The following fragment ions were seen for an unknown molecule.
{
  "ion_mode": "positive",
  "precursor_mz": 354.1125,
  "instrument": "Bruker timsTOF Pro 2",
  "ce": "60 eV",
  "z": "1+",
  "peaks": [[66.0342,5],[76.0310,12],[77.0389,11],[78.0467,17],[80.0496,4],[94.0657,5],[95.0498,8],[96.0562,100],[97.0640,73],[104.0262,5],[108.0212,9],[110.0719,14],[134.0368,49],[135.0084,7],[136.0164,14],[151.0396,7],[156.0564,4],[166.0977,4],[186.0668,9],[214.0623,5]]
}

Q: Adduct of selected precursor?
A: [M+H]+
Q: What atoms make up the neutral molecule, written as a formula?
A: C15H19N3O5S
Q: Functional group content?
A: carboxylic acid; methoxy; aniline nitrogen; sulfonamide; benzene ring; pyrazole
Q: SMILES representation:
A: CCCCc1cc(NS(=O)(=O)c2ccc(OC)c(C(=O)O)c2)[nH]n1
Q: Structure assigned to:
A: 5-[(3-butyl-1H-pyrazol-5-yl)sulfamoyl]-2-methoxybenzoic acid
